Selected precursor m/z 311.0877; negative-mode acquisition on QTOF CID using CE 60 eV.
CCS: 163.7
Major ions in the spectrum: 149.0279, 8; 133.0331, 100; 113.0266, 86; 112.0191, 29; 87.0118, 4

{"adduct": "[M-H]-", "formula": "C14H17FN2O3S", "smiles": "C=CCN(CCOC)S(=O)(=O)c1c[nH]c2cccc(F)c12"}
